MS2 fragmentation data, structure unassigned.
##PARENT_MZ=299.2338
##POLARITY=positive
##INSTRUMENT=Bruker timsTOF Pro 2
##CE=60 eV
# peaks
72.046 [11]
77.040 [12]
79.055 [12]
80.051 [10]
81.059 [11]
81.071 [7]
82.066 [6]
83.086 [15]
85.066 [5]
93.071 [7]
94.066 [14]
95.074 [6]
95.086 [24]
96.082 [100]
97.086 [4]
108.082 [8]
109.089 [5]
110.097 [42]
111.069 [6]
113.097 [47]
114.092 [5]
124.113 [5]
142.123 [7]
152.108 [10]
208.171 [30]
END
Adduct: [M+H]+
Formula: C16H30N2O3
Smiles: CN(C)C(=O)CC1(O)CCCN(CCC2CCOCC2)C1
